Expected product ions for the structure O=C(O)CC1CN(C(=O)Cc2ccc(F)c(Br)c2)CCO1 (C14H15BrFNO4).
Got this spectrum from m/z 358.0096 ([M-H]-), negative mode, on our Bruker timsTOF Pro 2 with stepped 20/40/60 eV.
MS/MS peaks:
78.9193	25
144.0663	100
186.9563	13
212.9359	29
230.9462	9
314.0202	6
358.0110	50
